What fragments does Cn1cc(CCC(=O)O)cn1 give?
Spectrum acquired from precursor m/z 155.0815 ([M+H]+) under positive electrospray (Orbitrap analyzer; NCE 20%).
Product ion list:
69.0444/9 [C3H5N2+]  95.0601/100 [C5H7N2+]  109.0758/17 [C6H9N2+]  113.0343/3  155.0814/84 [C7H11N2O2+]
